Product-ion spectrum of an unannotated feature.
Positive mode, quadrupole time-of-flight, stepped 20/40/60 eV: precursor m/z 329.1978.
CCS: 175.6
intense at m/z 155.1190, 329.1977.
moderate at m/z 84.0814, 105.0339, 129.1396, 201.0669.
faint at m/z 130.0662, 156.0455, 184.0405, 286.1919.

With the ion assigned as [M+H]+, the free molecule has mass 329.1978 - 1.0073 = 328.1905.
Even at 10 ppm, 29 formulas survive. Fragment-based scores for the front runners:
C9H26FN8O2P +1.5 ppm, 95%
C18H24N4O2 +1.8 ppm, 98%
C11H21FN10O +6.5 ppm, 82%
Coverage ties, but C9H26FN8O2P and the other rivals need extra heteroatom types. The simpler C18H24N4O2 is right (+1.8 ppm; RDBE 9).
Fragment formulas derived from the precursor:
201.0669 C11H9N2O2+, loss of C7H16N2
184.0405 C11H6NO2+, loss of C7H19N3
155.1190 C8H15N2O+, loss of C10H10N2O
129.1396 C7H17N2+, loss of C11H8N2O2
84.0814 C5H10N+, loss of C13H15N3O2
Cleaved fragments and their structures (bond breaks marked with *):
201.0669 *C(=O)Nc1c(C)noc1-c1ccccc1
155.1190 *C(=O)N1CCC(CN(C)C)C1
129.1396 *N1CCC(CN(C)C)C1
With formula C18H24N4O2, the structure that explains the spectrum is Cc1noc(-c2ccccc2)c1NC(=O)N1CCC(CN(C)C)C1.
